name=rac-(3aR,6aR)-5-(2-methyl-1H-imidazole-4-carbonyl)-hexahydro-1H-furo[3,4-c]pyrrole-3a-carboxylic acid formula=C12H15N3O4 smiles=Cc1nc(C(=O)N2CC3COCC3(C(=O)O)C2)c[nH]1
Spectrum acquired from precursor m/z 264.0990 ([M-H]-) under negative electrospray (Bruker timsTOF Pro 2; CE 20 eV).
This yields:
Minor (<5%) at m/z 82.0310 [C4H4NO-].
Intermediate (5-30%) at m/z 124.0502 [C5H6N3O-], 156.0654 [C7H10NO3-].
Dominant (>30%) at m/z 190.0984 [C10H12N3O-], 220.1066 [C11H14N3O2-], 264.0985 [C12H14N3O4-].
CCS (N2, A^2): 157.8
